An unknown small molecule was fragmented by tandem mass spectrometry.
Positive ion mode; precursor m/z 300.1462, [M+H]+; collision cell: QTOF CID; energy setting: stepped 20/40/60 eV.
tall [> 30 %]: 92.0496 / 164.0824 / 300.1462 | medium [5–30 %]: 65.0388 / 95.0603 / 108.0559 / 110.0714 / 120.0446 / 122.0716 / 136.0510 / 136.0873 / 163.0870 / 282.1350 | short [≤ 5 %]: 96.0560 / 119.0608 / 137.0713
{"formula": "C15H17N5O2", "name": "6-methyl-N-[1-(1-methyl-1H-pyrazol-4-yl)-2-oxopyrrolidin-3-yl]pyridine-2-carboxamide", "smiles": "Cc1cccc(C(=O)NC2CCN(c3cnn(C)c3)C2=O)n1"}
